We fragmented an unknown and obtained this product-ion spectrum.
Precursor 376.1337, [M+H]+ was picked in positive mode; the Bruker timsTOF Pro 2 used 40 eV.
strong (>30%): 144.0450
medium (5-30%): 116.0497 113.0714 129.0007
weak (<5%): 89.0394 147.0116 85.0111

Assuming [M+H]+, what neutral mass results? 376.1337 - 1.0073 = 375.1264 Da.
Mass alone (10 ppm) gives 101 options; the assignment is C18H21N3O4S, error +3.1 ppm, RDBE 10.
Taking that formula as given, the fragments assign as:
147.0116 C5H7O3S+, loss of C13H15N3O
144.0450 C9H6NO+, loss of C9H16N2O3S
129.0007 C5H5O2S+, loss of C13H17N3O2
116.0497 C8H6N+, loss of C10H16N2O4S
113.0714 C5H9N2O+, loss of C13H13NO3S
Fragment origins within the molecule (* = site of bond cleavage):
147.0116 *C(=O)C1CCS(=O)(=O)C1
144.0450 *C(=O)c1cc2ccccc2[nH]1
116.0497 *c1cc2ccccc2[nH]1
The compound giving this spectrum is 3-[4-(1H-indole-2-carbonyl)piperazine-1-carbonyl]-1lambda6-thiolane-1,1-dione, C18H21N3O4S, SMILES O=C(c1cc2ccccc2[nH]1)N1CCN(C(=O)C2CCS(=O)(=O)C2)CC1.
